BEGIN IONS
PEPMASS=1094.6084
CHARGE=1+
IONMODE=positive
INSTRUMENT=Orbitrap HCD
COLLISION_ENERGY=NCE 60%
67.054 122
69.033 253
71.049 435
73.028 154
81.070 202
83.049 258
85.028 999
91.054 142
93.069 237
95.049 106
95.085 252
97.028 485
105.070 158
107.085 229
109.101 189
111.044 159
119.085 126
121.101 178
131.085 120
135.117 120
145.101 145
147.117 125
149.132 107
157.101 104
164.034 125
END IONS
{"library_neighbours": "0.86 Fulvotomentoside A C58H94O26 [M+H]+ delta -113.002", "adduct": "[M+NH4]+", "formula": "C53H88O22", "rdbe": "10", "class": "Lipids and lipid-like molecules > Prenol lipids > Triterpenoids", "np_class": "Terpenoids; Triterpenoids; Oleanane triterpenoids", "smiles": "CC1OC(OC2C(OC3COC(OC4CCC5(C)C(CCC6(C)C5CCC57OCC8(CCC(C)(CO)CC85)C(O)CC67C)C4(C)C)C(OC4OC(CO)C(O)C(O)C4O)C3O)OC(CO)C(O)C2O)C(O)C(O)C1O", "name": "ardisicrenoside A", "reported_from": "Ardisia japonica, Ardisia crenata, among others"}
